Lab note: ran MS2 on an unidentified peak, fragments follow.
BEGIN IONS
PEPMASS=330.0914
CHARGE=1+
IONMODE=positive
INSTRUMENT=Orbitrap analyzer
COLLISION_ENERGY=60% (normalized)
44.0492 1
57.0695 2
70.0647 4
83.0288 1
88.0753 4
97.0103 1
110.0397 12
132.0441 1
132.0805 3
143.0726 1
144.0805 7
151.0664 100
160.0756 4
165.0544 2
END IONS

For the [M+H]+ case the neutral comes to 330.0914 - 1.0073 = 329.0841 Da.
Mass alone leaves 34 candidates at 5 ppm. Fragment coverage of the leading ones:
C13H16FN3O4S -1.3 ppm, 100%
C16H15N3O3S +2.2 ppm, 99%
C14H20NO4PS -2.9 ppm, 99%
The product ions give C13H16FN3O4S and C16H15N3O3S the same support; formula: C13H16FN3O4S (-1.3 ppm, RDBE 7).
Major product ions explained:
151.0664 C8H8FN2+, loss of C5H9NO4S
110.0397 C6H5FN+, loss of C7H12N2O4S
88.0753 C4H10NO+, loss of C9H7FN2O3S
70.0647 C4H8N+, loss of C9H9FN2O4S
Candidate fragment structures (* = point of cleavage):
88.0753 *N1CCOCC1
With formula C13H16FN3O4S, the structure that explains the spectrum is CN1c2ccc(F)cc2N(CC(=O)N2CCOCC2)S1(=O)=O.
Other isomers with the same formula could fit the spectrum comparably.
